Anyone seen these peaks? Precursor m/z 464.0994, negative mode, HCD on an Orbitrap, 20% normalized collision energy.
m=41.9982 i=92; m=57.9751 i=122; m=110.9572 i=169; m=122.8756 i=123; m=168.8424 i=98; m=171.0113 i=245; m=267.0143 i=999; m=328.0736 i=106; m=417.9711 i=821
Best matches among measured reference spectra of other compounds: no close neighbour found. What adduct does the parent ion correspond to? [M-H]-. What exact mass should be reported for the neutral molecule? 465.1069. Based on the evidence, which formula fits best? C25H23NO4S2. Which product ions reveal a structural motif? 41.9982 = cyanate. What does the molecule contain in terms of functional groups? amide; sulfone; methoxy; benzene ring; thiophene. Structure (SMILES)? COc1ccc(S(=O)(=O)C(CNC(=O)Cc2cccc3ccccc23)c2cccs2)cc1.
